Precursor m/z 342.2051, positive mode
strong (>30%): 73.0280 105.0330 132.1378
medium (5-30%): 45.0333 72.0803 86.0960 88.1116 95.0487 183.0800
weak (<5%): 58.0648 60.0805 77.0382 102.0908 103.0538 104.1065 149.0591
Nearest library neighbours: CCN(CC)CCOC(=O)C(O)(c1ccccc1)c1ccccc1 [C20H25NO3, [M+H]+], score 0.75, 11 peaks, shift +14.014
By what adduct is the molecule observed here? [M]+
From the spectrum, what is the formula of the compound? C21H28NO3+
Main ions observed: 132.1378 C7H18NO+; 105.0330 C7H5O+; 73.0280 C3H5O2+
Which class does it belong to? Diphenylmethanes
Canonical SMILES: CC[N+](C)(CC)CCOC(=O)C(O)(c1ccccc1)c1ccccc1
Library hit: Methylbenactyzium
MS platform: Orbitrap ID-X
Which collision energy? 60% (normalized)
